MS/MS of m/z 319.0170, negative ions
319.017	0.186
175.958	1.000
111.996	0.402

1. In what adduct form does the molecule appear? [M-H]-
2. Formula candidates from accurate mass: C18H9O4P (+1.3 ppm), C11H13ClN2O5S (+2.8 ppm), C14H10Cl2N4O (+3.5 ppm); 100 CHNOPSFCl formulas within 10 ppm
3. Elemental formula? C11H13ClN2O5S
4. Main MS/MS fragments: 175.958 C5H3ClNO2S-; 111.996 C5H3ClN-
5. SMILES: COC1CC(C(=O)O)N(S(=O)(=O)c2cncc(Cl)c2)C1
6. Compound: (2S,4R)-1-[(5-chloropyridin-3-yl)sulfonyl]-4-methoxypyrrolidine-2-carboxylic acid
7. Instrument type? Bruker timsTOF Pro 2
8. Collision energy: stepped 20/40/60 eV
9. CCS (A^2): 165.0
